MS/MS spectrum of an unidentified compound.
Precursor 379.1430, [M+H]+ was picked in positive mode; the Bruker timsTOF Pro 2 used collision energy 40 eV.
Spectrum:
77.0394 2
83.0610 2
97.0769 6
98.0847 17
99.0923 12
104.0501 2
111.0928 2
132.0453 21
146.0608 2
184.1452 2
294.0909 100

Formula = C17H22N4O4S
Groups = amide, tertiary amine, sulfonamide, benzene ring, piperazine
Smiles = O=C(CN1CCN(S(=O)(=O)Cc2noc3ccccc23)CC1)NC1CC1
